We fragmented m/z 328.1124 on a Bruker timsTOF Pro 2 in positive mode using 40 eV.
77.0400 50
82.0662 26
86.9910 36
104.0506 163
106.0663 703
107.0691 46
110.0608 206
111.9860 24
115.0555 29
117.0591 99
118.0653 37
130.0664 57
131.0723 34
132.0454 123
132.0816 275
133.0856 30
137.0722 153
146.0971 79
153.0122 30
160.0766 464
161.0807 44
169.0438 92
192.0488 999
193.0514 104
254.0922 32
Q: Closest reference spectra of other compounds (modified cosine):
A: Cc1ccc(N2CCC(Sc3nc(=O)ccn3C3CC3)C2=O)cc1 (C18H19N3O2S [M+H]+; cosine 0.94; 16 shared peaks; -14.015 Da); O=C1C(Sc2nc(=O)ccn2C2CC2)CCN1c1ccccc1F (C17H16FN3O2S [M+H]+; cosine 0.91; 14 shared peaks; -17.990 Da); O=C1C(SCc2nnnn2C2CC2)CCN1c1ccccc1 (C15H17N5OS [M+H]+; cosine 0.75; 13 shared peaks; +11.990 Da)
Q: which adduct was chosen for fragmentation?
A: [M+H]+
Q: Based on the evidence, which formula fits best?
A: C17H17N3O2S
Q: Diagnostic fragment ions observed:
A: 77.0400 = phenyl
Q: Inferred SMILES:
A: O=C1C(Sc2nc(=O)ccn2C2CC2)CCN1c1ccccc1
